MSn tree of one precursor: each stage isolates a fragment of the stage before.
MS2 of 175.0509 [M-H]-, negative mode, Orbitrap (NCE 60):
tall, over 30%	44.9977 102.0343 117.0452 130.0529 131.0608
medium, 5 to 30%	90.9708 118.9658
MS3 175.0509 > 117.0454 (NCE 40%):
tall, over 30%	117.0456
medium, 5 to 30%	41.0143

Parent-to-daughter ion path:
C9H7N2O2- -(C2H2O2)-> C7H5N2-
FORMULA	C9H8N2O2
SMILES	Cn1cnc2cccc(C(=O)O)c21
